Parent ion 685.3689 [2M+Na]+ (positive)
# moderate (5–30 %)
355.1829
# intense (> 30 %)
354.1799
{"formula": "C18H25N3O3", "fragments": "354.1799 C18H25N3NaO3+", "instrument": "Bruker timsTOF Pro 2", "collision_energy": "20 eV", "ccs": "255.2"}
